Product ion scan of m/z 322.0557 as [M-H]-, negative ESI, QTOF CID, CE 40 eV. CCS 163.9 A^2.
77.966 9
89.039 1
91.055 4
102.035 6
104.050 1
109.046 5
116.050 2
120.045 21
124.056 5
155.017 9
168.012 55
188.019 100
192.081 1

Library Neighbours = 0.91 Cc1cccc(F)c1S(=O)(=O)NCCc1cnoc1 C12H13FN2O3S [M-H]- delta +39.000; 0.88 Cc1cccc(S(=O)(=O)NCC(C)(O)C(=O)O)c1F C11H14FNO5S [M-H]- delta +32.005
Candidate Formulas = C15H14FNO4S (+0.7 ppm), C10H17F4NO2S2 (-2.2 ppm), C10H15ClFN5O2S (+3.3 ppm), C12H18FNO4S2 (-9.8 ppm); 71 CHNOPSFCl formulas within 10 ppm
Formula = C15H14FNO4S
Name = 3-[(2-fluoro-6-methylbenzenesulfonamido)methyl]benzoic acid
Smiles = Cc1cccc(F)c1S(=O)(=O)NCc1cccc(C(=O)O)c1
